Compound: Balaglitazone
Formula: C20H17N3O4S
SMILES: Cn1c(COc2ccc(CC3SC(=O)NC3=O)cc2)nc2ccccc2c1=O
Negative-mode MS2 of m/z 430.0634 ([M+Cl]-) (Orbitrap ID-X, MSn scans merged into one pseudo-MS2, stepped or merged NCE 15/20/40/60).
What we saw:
72.975 202 C2HOS-
151.022 302 C8H7OS-
270.091 111
288.043 235
312.086 87
384.071 457
394.085 999 C20H16N3O4S-
